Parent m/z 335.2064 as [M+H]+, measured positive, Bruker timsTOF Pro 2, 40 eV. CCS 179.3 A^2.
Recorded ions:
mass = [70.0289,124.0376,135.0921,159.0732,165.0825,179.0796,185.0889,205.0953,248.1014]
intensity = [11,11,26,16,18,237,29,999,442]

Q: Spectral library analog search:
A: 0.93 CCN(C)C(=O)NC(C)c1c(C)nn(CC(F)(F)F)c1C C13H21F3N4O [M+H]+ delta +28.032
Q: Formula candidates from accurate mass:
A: C15H25F3N4O (+3.2 ppm), C17H31FO3S (+4.0 ppm), C13H30N6S2 (+5.3 ppm), C16H31ClN2O3 (-9.6 ppm); 22 CHNOPSFCl formulas within 10 ppm
Q: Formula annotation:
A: C15H25F3N4O
Q: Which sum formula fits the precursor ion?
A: C15H26F3N4O+
Q: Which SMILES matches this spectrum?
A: CCC(C)(C)NC(=O)NC(C)c1c(C)nn(CC(F)(F)F)c1C
Q: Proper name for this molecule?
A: 1-{1-[3,5-dimethyl-1-(2,2,2-trifluoroethyl)-1H-pyrazol-4-yl]ethyl}-3-(2-methylbutan-2-yl)urea
